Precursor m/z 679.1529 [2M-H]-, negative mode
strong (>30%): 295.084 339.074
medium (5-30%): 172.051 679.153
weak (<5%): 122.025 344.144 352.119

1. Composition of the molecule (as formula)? C16H12N4O5
2. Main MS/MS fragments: 339.074 C16H11N4O5-; 295.084 C15H11N4O3-; 172.051 C9H6N3O-
3. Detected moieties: carboxylic acid; amide; nitro; benzene ring; pyrazole
4. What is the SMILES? [O-][N+](=O)c1cc(C(=O)O)cc(C(=O)Nc2ccc(C)c3cn[nH]c23)c1
5. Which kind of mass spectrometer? Bruker timsTOF Pro 2
6. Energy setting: stepped 20/40/60 eV
7. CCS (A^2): 260.0
